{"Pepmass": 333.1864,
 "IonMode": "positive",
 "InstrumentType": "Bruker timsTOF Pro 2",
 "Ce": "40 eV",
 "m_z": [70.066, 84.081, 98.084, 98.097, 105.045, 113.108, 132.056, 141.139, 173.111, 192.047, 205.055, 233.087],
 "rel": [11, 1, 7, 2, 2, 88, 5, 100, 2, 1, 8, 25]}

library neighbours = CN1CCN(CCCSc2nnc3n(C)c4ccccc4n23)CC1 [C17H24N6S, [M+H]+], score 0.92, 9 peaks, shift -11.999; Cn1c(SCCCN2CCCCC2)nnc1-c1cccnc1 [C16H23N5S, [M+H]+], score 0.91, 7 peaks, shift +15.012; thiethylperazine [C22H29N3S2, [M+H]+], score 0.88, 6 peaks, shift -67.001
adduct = [M+H]+
formula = C16H24N6S
precursor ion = C16H25N6S+
fragments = 233.087 C11H13N4S+, 205.055 C9H9N4S+, 141.139 C8H17N2+, 113.108 C6H13N2+, 70.066 C4H8N+
smiles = CN1CCN(CCCSc2nnc(-c3ccccn3)n2C)CC1
